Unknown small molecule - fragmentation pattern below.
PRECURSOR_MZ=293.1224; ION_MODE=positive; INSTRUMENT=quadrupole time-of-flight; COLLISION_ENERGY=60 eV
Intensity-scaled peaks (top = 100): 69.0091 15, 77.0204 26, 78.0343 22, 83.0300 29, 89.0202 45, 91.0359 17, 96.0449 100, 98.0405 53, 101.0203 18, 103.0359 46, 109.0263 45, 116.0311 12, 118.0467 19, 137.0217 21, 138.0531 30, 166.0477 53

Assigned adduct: [M+H]+. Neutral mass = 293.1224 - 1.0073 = 292.1151 Da.
Taking C11H15F3N4O2 from the 28 candidates at 10 ppm (+1.4 ppm error, RDBE 5).
Peak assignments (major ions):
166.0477 C6H7F3NO+, loss of C5H9N3O
109.0263 C4H4F3+, loss of C7H12N4O2
103.0359 C5H5F2+, loss of C6H11FN4O2
96.0449 C5H6NO+, loss of C6H10F3N3O
89.0202 C4H3F2+, loss of C7H13FN4O2
Verdict: CC(C)c1noc(N2CC(C(N)=O)C(C(F)(F)F)C2)n1 (formula C11H15F3N4O2).
